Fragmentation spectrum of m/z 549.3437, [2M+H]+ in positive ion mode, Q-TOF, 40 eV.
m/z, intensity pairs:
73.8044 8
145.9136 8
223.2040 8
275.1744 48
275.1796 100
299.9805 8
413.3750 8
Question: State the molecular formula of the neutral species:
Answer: C16H22N2O2
Question: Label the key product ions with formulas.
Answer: 275.1744 C16H23N2O2+
